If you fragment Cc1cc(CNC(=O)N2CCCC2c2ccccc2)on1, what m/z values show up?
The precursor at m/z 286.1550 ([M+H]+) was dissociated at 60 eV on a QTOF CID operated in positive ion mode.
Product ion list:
65.0388	27
70.0650	35	C4H8N+
77.0386	35	C6H5+
91.0546	999	C7H7+
96.0450	47	C5H6NO+
103.0545	43	C8H7+
115.0547	146	C9H7+
116.0624	200	C9H8+
127.0544	27	C10H7+
128.0626	66	C10H8+
129.0704	96	C10H9+
131.0857	96	C10H11+
